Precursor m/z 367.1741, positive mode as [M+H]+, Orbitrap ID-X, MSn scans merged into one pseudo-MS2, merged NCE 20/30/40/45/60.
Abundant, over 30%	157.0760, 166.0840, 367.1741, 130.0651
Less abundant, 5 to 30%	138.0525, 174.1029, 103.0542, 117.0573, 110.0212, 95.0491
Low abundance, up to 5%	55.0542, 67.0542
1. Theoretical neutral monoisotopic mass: 366.1667
2. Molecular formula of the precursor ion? C18H22F3N4O+
3. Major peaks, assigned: 174.1029 C10H12N3+, 166.0840 C7H11F3N+, 157.0760 C10H9N2+, 138.0525 C5H7F3N+, 130.0651 C9H8N+
4. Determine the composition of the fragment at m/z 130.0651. C9H8N+
5. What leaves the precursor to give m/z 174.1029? C8H10F3NO
6. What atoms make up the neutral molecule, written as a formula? C18H21F3N4O
7. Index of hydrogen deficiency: 9
8. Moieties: amide; tertiary amine; benzene ring; piperidine; pyrazole; trifluoromethyl
9. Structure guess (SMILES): C1CC(C(=O)NCc2ccccc2-n2cccn2)CN(CC(F)(F)F)C1
10. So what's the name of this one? N-{[2-(1H-pyrazol-1-yl)phenyl]methyl}-1-(2,2,2-trifluoroethyl)piperidine-3-carboxamide
